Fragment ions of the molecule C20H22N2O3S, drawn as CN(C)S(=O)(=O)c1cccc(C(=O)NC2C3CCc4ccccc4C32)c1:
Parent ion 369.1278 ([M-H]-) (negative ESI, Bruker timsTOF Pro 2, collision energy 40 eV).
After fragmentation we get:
s (above 30% of base peak): m/z 108.013 [C2H6NO2S-]
m (5-30%): m/z 156.081 [C11H10N-] 184.044 [C8H10NO2S-] 184.077 [C12H10NO-]
w (below 5%): m/z 139.993 [C6H4O2S-] 369.127 [C20H21N2O3S-]
Collision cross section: 201.4
